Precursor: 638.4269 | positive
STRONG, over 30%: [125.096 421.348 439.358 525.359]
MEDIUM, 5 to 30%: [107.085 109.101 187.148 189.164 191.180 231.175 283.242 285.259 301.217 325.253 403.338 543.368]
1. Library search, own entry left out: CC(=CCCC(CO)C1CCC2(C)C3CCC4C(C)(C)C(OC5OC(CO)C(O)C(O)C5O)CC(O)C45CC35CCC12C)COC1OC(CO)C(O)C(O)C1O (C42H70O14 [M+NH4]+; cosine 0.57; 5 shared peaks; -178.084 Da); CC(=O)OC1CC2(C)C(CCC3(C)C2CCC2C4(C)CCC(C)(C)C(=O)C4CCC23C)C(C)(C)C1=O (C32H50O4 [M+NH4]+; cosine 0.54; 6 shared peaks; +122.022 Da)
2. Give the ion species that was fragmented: [M+NH4]+
3. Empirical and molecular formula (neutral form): C35H56O9
4. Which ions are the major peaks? 525.359 C33H49O5+, 439.358 C30H47O2+, 421.348 C30H45O+, 283.242 C21H31+, 125.096 C8H13O+
5. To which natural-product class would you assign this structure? Terpenoids; Triterpenoids; Dammarane and Protostane triterpenoids
6. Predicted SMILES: C=C(C)C(O)CCC(C)(O)C1(O)CCC2(C)C1C(OC(C)=O)CC1C3(C)CCC(OC(=O)CC(=O)O)C(C)(C)C3CCC12C
7. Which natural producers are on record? Betula pendula
8. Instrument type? Orbitrap ID-X
9. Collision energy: NCE 20%
